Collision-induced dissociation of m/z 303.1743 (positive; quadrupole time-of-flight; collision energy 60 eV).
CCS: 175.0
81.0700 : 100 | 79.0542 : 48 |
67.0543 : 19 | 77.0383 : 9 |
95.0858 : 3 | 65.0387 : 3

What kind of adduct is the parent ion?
[M+H]+
From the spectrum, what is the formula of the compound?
C14H26N2O3S
Major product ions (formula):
95.0858 C7H11+; 81.0700 C6H9+; 79.0542 C6H7+; 67.0543 C5H7+
Candidate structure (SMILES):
CCNC(=O)C(C)NS(=O)(=O)CC12CCC(CC1)CC2
What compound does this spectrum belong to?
2-({bicyclo[2.2.2]octan-1-yl}methanesulfonamido)-N-ethylpropanamide
